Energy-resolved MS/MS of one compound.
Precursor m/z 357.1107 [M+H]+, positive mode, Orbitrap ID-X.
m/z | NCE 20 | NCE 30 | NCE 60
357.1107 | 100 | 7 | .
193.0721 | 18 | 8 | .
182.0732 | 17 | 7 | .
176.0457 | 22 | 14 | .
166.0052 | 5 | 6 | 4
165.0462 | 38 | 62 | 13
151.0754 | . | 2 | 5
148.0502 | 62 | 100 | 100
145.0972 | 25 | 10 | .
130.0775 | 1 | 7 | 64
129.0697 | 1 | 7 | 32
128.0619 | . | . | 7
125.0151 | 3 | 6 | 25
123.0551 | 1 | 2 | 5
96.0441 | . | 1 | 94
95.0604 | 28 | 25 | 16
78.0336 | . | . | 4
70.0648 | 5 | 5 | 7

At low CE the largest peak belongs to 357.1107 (C18H18ClN4O2+); by high CE, 148.0502 (C7H6N3O+) is largest.
1. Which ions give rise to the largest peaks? 193.0721 C8H9N4O2+, 182.0732 C10H13ClN+, 176.0457 C8H6N3O2+, 165.0462 C10H10Cl+, 148.0502 C7H6N3O+, 130.0775 C10H10+, 129.0697 C10H9+, 125.0151 C7H6Cl+
2. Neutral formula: C18H17ClN4O2
3. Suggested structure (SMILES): O=C(Cn1nc2ccccn2c1=O)N1CCCC1c1ccccc1Cl
